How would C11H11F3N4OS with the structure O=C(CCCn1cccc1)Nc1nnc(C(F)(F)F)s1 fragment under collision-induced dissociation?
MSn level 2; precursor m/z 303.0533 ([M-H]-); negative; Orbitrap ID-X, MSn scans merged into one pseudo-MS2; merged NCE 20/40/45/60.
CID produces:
strong (>30%): 57.976 66.035 [C4H4N-] 167.985 [C3HF3N3S-] 176.083 303.053 [C11H10F3N4OS-]
medium (5-30%): 72.987 109.002 109.041 112.968 127.979 236.011 [C7H5F3N3OS-]
weak (<5%): 40.007 41.014 68.002 68.996 [CF3-] 126.971
